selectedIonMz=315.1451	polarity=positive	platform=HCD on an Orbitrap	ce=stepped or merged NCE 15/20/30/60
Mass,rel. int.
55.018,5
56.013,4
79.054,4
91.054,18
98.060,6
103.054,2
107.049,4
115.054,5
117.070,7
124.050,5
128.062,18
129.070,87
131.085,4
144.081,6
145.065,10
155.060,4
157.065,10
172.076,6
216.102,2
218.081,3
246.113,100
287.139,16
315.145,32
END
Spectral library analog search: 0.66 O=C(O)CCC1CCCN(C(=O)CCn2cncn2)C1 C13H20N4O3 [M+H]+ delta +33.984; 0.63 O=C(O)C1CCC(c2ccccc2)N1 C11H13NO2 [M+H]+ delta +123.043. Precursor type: [M+H]+. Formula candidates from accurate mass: C16H18N4O3 (-0.2 ppm), C12H23FO8 (+0.4 ppm), C8H20ClFN8O2 (-1.1 ppm), C11H21F3N4OS (-3.2 ppm), C11H27ClN4S2 (+4.0 ppm); 21 CHNOPSFCl formulas within 5 ppm. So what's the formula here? C16H18N4O3. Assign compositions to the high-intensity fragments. 246.113 C14H16NO3+; 172.076 C11H10NO+; 157.065 C11H9O+; 145.065 C10H9O+; 129.070 C10H9+; 128.062 C10H8+; 117.070 C9H9+; 91.054 C7H7+. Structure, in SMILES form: C1(C(=O)O)CN(C(=O)CCn2ccnn2)CC1c1ccccc1.
